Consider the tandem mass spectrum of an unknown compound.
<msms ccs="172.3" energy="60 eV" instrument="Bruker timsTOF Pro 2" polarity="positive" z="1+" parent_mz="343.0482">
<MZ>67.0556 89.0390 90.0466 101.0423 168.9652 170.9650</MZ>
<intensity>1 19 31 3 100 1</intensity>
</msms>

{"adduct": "[M+H]+", "neutral_mass": "342.0401", "precursor_ion": "C14H20BrN2OS+", "fragments": "168.9652 C7H6Br+, 90.0466 C7H6+, 89.0390 C7H5+", "formula": "C14H19BrN2OS", "rdbe": "6", "groups": "amide; tertiary amine; thioether; benzene ring; aryl bromide", "smiles": "NC(=O)CN(Cc1cccc(Br)c1)C1CCSCC1", "name": "2-{[(3-bromophenyl)methyl](thian-4-yl)amino}acetamide"}
